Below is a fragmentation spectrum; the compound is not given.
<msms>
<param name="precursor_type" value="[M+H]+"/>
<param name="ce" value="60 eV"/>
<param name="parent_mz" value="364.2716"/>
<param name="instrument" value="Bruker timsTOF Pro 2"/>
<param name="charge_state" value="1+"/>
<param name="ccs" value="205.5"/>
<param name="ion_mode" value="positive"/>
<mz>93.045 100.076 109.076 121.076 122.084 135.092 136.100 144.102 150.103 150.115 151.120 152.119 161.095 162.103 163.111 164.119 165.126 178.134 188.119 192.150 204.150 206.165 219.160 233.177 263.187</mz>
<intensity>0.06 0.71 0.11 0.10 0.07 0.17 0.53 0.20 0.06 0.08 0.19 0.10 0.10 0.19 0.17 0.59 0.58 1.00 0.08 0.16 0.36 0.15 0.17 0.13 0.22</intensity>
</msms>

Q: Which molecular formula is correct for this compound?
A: C19H33N5O2
Q: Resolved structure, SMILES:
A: Cc1cc(N2CCN(CC(O)CN3CCOCC3)CC2)nc(C(C)C)n1
